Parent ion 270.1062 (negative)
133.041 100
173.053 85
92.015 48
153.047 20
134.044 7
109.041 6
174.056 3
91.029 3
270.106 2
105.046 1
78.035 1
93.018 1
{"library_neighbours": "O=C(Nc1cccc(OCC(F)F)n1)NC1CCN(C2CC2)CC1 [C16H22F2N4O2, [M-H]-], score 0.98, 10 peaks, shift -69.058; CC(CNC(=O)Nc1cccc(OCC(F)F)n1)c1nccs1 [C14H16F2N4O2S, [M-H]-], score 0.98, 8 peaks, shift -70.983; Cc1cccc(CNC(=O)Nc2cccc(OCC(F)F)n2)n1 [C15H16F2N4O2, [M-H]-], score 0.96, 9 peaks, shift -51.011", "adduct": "[M-H]-", "formula": "C12H15F2N3O2", "smiles": "O=C(NCC1CC1)Nc1cccc(OCC(F)F)n1", "instrument": "Bruker timsTOF Pro 2", "collision_energy": "stepped 20/40/60 eV", "ccs": "164.1"}
